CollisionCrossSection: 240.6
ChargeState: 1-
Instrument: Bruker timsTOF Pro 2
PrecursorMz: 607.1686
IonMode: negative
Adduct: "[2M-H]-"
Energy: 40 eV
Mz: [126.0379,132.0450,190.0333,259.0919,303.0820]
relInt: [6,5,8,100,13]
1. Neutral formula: C15H16N2O3S
2. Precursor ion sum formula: C30H31N4O6S2-
3. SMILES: CC(C)c1ncc(C(=O)Nc2cccc(CC(=O)O)c2)s1
